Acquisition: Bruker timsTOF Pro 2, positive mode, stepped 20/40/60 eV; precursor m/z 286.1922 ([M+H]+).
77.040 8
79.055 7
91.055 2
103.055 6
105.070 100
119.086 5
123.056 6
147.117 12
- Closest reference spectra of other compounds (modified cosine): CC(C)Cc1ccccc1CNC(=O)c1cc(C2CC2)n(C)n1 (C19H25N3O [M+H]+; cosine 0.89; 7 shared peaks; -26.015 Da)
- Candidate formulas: C17H23N3O (+2.8 ppm), C11H25F2N3O3 (-5.2 ppm), C12H23F4N3 (+7.4 ppm), C14H27N3OS (-9.0 ppm); 11 CHNOPSFCl formulas within 10 ppm
- Empirical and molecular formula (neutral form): C17H23N3O
- Composition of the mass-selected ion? C17H24N3O+
- Main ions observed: 147.117 C11H15+; 123.056 C6H7N2O+; 105.070 C8H9+; 79.055 C6H7+; 77.040 C6H5+
- Key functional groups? amide; benzene ring; pyrazole
- Inferred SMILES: c1ccc(CNC(=O)c2cc(C)n(C)n2)c(CC(C)C)c1
